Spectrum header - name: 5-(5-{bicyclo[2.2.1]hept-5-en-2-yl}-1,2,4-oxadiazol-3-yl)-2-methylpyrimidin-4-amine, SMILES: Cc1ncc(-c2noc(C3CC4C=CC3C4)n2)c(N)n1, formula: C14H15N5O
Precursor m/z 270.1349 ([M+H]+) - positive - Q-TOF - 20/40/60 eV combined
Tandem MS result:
150.078; 27 [C6H8N5+]
151.063; 14
186.078; 2 [C9H8N5+]
204.089; 100 [C9H10N5O+]
270.136; 7 [C14H16N5O+]
